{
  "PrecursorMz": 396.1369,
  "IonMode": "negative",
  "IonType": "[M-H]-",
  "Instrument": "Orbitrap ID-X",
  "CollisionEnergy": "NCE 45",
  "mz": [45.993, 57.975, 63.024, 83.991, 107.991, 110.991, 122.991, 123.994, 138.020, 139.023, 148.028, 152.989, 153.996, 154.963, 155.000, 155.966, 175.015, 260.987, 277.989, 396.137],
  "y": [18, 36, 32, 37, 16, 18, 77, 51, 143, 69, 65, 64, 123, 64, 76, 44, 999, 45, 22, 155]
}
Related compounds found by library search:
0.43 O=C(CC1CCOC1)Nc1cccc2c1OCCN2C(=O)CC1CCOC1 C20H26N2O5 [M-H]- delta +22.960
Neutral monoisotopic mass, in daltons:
397.1438
Chemical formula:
C21H20FN3O4
Annotated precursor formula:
C21H19FN3O4-
What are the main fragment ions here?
175.015 C8H3N2O3-; 148.028 C7H4N2O2-; 63.024 C5H3-
What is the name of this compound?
Radiprodil
Resolved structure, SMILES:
O=C(Nc1ccc2[nH]c(=O)oc2c1)C(=O)N1CCC(Cc2ccc(F)cc2)CC1
